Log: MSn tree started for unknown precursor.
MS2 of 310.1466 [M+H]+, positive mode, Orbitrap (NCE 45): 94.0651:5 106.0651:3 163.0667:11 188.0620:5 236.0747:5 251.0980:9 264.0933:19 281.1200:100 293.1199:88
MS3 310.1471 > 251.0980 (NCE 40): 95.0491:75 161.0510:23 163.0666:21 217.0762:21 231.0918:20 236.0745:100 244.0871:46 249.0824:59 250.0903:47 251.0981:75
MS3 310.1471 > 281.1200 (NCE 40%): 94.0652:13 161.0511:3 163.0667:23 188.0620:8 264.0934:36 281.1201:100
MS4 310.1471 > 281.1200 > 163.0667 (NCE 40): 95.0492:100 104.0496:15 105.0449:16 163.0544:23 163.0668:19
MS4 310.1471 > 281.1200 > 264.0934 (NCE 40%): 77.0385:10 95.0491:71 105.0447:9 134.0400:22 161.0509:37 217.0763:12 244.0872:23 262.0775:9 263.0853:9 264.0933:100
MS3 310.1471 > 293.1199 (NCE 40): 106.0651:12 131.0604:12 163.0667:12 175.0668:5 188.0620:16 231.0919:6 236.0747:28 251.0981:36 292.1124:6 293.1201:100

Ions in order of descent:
C17H17FN5+ -(CH5N3)-> C16H12FN2+
C17H17FN5+ -(CH3N)-> C16H14FN4+ -(H3N)-> C16H11FN3+
C17H17FN5+ -(H3N)-> C17H14FN4+
Question: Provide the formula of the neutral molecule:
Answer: C17H16FN5
Question: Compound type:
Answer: Benzene and substituted derivatives / Phenylmethylamines
Question: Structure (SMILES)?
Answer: NCc1ccc(Nc2ncc(F)c(Nc3ccccc3)n2)cc1
